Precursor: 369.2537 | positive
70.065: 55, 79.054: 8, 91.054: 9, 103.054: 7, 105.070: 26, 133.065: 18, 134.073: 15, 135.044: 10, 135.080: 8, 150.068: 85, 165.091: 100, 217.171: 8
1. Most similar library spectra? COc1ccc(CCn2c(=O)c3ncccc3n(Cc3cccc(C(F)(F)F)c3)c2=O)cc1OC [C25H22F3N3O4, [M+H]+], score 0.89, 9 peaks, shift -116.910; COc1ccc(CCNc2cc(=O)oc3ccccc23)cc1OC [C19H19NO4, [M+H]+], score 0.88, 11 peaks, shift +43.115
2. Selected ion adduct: [M+H]+
3. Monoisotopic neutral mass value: 368.2464
4. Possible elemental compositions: C23H32N2O2 (+0.1 ppm), C13H30F2N8O2 (+1.2 ppm), C16H32N8S (-1.7 ppm), C18H33ClN6 (+2.4 ppm), C21H37O3P (-4.4 ppm); 16 CHNOPSFCl formulas within 5 ppm
5. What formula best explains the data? C23H32N2O2
6. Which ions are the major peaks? 165.091 C10H13O2+; 150.068 C9H10O2+; 133.065 C9H9O+; 105.070 C8H9+; 70.065 C4H8N+
7. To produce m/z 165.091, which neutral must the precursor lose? C13H20N2
8. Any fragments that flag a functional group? 91.054 = benzyl/tropylium
9. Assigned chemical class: Benzene and substituted derivatives / Phenylpropylamines
10. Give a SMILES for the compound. c1(OC)ccc(CCN2CCN(CCCc3ccccc3)CC2)cc1OC
11. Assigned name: Cutamesine
12. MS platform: Orbitrap ID-X
13. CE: NCE 60%
